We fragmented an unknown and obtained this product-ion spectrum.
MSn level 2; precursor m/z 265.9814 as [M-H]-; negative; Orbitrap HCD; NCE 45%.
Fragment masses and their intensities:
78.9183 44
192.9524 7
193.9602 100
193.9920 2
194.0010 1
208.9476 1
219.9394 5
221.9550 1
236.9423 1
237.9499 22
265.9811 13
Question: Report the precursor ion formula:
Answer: C11H9BrNO2-
Question: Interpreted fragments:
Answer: 237.9499 C9H5BrNO2-, 219.9394 C9H3BrNO-, 193.9602 C8H5BrN-, 192.9524 C8H4BrN-, 78.9183 Br-
Question: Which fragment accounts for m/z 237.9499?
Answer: C9H5BrNO2-
Question: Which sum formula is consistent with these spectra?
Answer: C11H10BrNO2
Question: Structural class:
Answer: Organoheterocyclic compounds > Indoles and derivatives
Question: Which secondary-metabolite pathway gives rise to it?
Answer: Alkaloids / Tryptophan alkaloids / Simple indole alkaloids
Question: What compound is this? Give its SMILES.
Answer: c12ccc(Br)cc1[nH]cc2C(=O)OCC
Question: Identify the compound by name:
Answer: ethyl 6-bromo-1H-indole-3-carboxylate
Question: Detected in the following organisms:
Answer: Iotrochota purpurea
